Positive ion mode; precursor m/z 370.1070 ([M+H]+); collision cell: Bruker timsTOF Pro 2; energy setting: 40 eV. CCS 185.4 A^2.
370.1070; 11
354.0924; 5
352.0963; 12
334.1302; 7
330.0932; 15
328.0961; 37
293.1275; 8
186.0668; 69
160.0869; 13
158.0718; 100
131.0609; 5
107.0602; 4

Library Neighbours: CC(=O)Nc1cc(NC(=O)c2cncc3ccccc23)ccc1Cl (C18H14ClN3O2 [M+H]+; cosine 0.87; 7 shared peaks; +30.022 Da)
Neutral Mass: 369.0993
Candidate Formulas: C18H16ClN5O2 (+1.3 ppm), C11H18F3N7S2 (-5.4 ppm), C15H22ClF2NO3S (+5.5 ppm), C13H14ClF2N9 (-8.5 ppm); 121 CHNOPSFCl formulas within 10 ppm
Formula: C18H16ClN5O2
Fragments: 328.0961 C16H15ClN5O+; 186.0668 C10H8N3O+; 158.0718 C9H8N3+
Neutral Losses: C2H2O (ketene) to 328.0961
Name: N-(3-chloro-4-acetamidophenyl)-5-(1-methyl-1H-pyrazol-4-yl)pyridine-3-carboxamide
Smiles: CC(=O)Nc1ccc(NC(=O)c2cncc(-c3cnn(C)c3)c2)cc1Cl
